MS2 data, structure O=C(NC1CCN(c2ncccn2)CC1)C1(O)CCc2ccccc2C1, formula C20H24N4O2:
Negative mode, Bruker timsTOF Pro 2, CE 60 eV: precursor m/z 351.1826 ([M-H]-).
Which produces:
129.0711 <999>(C10H9-)  94.0410 <488>(C4H4N3-)  127.0555 <261>(C10H7-)  128.0638 <245>(C10H8-)  169.0662 <93>(C12H9O-)  143.0502 <80>(C10H7O-)
120.0566 <71>(C6H6N3-)  145.0653 <65>(C10H9O-)
Ion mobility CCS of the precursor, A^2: 193.0
